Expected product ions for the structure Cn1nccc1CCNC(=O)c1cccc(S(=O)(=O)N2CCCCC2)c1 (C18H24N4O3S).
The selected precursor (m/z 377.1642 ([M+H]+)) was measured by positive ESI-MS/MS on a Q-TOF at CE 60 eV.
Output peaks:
#1 (77.0388 186) = C6H5+
#2 (84.0811 143) = C5H10N+
#3 (93.0338 83)
#4 (105.0343 501) = C7H5O+
#5 (109.0767 999) = C6H9N2+
#6 (121.0291 147)
#7 (168.9962 71) = C7H5O3S+
#8 (176.1074 67)
CCS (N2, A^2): 182.3
